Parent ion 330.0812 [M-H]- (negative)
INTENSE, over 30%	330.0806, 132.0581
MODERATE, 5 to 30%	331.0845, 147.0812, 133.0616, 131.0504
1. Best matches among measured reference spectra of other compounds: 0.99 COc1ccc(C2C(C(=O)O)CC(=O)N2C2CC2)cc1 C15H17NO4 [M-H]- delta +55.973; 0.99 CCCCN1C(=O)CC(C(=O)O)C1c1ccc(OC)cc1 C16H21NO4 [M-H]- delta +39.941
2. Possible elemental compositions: C17H17NO4S (+2.0 ppm), C14H16ClF2N3O2 (-4.3 ppm), C14H13N5O5 (-9.6 ppm), C10H9F4N9 (-9.7 ppm); 69 CHNOPSFCl formulas within 10 ppm
3. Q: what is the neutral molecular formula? C17H17NO4S
4. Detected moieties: carboxylic acid; lactam; methoxy; benzene ring; thiophene
5. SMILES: COc1ccc(C2C(C(=O)O)CC(=O)N2Cc2ccsc2)cc1
6. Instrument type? Bruker timsTOF Pro 2
7. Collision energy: stepped 20/40/60 eV
8. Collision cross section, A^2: 183.6
